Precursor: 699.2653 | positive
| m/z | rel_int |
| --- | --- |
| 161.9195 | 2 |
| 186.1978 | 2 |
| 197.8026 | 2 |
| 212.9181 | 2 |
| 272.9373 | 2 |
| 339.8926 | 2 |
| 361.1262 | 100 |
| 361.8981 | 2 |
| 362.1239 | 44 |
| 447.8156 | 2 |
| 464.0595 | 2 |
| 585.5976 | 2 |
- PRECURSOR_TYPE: [2M+Na]+
- Proposed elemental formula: C18H18N4O3
- Which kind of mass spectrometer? Bruker timsTOF Pro 2
- Collision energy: 20 eV
- CCS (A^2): 261.6
